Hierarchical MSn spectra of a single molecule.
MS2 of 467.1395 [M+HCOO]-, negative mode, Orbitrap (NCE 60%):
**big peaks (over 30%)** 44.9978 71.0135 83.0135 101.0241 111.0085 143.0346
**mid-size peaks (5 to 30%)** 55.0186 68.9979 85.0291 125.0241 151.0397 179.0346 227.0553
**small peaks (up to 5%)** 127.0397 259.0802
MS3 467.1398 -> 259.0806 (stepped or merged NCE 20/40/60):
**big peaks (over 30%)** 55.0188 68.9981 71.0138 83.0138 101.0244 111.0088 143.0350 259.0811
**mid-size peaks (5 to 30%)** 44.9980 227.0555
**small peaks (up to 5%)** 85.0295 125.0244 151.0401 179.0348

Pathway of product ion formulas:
C18H27O14- -(C7H12O7)-> C11H15O7-
FORMULA: C17H26O12
CLASS: Prenol lipids / Terpene glycosides
NP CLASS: Terpenoids; Monoterpenoids; Iridoids monoterpenoids
SMILES: O1C(CO)C(O)C(O)C(O)C1OC1OC=C(C(=O)OC)C2C(O)C(O)C(CO)C12
